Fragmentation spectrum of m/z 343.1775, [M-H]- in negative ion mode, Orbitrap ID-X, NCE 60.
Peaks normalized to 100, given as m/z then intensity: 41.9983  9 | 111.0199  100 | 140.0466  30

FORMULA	C18H24N4O3
FRAGMENTS	140.0466 C5H6N3O2-; 111.0199 C4H3N2O2-; 41.9983 CNO-
DIAGNOSTIC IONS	41.9983 = cyanate
GROUPS	imide; urea; benzene ring
SMILES	CCc1ccc(C(NC(=O)N2CC3(C2)NC(=O)NC3=O)C(C)C)cc1
